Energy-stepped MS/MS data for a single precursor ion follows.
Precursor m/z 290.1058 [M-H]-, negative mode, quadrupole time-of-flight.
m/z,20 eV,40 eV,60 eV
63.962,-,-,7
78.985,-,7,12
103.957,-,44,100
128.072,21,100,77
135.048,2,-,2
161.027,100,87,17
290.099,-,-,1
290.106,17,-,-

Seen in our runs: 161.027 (C6H9O3S-) tops the low-energy scan, 103.957 (C2O3S-) tops the high-energy scan.
1. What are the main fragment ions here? 161.027 C6H9O3S-, 128.072 C6H10NO2-, 103.957 C2O3S-, 78.985 CH3O2S-
2. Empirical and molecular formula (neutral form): C12H21NO5S
3. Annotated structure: CC(C)CS(=O)(=O)CC(=O)N1CCCC(C(=O)O)C1
